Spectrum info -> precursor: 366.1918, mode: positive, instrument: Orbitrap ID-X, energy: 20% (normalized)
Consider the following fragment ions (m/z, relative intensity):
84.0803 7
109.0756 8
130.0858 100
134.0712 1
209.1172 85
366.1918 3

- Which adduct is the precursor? [M+H]+
- Possible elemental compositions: C15H23F4N5O (+1.8 ppm), C19H27NO6 (+1.9 ppm), C13H28F4N3O2P (-2.7 ppm), C13H28FN7S2 (+3.7 ppm), C15H26F3N5S (-4.3 ppm); 22 CHNOPSFCl formulas within 5 ppm
- What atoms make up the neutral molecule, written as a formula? C19H27NO6
- Major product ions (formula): 209.1172 C12H17O3+, 130.0858 C6H12NO2+, 84.0803 C5H10N+
- Which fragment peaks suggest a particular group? 84.0803 = tetrahydropyridinium (piperidine type)
- Tentative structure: CCC(C(=O)N1CCCCC1C(=O)O)c1cc(OC)c(OC)c(OC)c1
